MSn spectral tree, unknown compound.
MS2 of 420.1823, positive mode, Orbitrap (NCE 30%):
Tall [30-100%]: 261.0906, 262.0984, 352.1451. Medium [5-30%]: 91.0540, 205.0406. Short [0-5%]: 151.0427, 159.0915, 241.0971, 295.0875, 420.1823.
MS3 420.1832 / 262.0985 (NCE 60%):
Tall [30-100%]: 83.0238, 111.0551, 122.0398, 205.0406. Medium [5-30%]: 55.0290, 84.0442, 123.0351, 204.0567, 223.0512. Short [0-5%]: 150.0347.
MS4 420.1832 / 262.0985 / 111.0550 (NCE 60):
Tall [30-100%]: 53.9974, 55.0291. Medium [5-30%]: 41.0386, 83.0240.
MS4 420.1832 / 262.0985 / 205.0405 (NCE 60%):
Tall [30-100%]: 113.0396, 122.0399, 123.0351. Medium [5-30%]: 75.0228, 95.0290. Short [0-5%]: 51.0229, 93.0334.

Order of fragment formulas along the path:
C23H23FN5O2+, minus C10H10N2 gives C13H13FN3O2+, minus C3H7N gives C10H6FN2O2+
1. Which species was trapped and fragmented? [M+H]+
2. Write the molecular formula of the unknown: C23H22FN5O2
3. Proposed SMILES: O=C(NCCCn1ccnc1)c1nn(-c2ccc(F)cc2)cc1OCc1ccccc1
